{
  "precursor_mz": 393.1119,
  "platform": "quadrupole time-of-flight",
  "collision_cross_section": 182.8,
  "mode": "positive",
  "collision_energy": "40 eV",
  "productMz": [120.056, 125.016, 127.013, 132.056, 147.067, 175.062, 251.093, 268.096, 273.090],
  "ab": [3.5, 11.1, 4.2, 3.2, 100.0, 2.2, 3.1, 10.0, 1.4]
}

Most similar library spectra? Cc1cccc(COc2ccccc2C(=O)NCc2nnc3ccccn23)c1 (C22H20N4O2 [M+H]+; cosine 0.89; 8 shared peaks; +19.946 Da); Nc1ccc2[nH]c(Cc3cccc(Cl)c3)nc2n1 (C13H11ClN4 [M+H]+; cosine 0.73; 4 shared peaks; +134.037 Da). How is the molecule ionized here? [M+H]+. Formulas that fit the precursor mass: C10H22ClFN6O5S (+0.3 ppm), C21H17ClN4O2 (+1.6 ppm), C12H22F2N2O8S (-4.8 ppm), C14H30ClO4PS2 (+8.8 ppm); 179 CHNOPSFCl formulas within 10 ppm. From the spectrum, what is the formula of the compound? C21H17ClN4O2. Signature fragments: 125.016 = chlorobenzyl. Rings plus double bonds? 15. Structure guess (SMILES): c1cc(Cl)ccc1COc1ccccc1C(=O)NCc1nnc2ccccn12.
